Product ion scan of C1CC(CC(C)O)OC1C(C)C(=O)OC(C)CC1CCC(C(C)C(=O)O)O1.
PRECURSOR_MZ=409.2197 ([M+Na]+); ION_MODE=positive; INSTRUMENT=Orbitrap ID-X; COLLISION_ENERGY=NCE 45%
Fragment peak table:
m/e           rel. int. (%) Ion
207.0994      6.5           C10H16NaO3+
225.1101      100.0         C10H18NaO4+
409.2209      6.5           C20H34NaO7+
